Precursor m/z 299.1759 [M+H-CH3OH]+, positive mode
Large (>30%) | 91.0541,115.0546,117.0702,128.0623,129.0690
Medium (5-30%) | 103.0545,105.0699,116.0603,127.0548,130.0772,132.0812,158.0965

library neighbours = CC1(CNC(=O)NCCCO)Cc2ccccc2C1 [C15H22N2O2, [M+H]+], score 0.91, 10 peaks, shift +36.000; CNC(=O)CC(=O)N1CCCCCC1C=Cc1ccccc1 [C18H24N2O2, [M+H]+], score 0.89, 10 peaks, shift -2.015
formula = C19H26N2O3
precursor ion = C18H23N2O2+
name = 1-(2-cyclopropyl-2-methoxypropanoyl)-4-phenylpiperidine-4-carboxamide
smiles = COC(C)(C(=O)N1CCC(C(N)=O)(c2ccccc2)CC1)C1CC1
instrument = Bruker timsTOF Pro 2
collision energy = 60 eV
ccs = 168.2
